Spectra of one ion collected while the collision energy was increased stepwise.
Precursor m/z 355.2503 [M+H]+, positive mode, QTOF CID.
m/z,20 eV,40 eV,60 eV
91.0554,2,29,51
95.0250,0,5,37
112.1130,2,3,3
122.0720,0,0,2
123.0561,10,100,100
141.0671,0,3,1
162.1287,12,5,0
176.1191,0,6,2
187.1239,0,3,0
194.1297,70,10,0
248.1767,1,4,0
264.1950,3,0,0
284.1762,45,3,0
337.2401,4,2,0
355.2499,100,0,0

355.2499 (C21H31N4O+) dominates at low energy and 123.0561 (C6H7N2O+) at high energy.
Question: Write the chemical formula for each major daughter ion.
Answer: 284.1762 C17H22N3O+, 194.1297 C10H16N3O+, 162.1287 C11H16N+, 123.0561 C6H7N2O+, 95.0250 C4H3N2O+, 91.0554 C7H7+
Question: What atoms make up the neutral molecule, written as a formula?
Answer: C21H30N4O
Question: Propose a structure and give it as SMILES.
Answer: c1(CN2CC(C)(C)N(C(=O)c3cn(CC)cn3)CC2(C)C)ccccc1
